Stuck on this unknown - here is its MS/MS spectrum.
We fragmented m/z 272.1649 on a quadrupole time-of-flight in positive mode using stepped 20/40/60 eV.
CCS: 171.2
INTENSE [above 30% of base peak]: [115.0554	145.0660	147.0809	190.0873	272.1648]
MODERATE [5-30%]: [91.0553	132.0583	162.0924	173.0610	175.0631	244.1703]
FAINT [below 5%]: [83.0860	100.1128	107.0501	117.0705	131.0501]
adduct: [M+H-NH3]+
fragments: 190.0873 C11H12NO2+; 147.0809 C10H11O+; 115.0554 C9H7+
formula: C17H24N2O2
rdbe: 7
groups: amide, methoxy, primary amine, benzene ring
name: 1-amino-N-(3,3-dimethylcyclobutyl)-4-methoxy-2,3-dihydro-1H-indene-1-carboxamide
smiles: COc1cccc2c1CCC2(N)C(=O)NC1CC(C)(C)C1
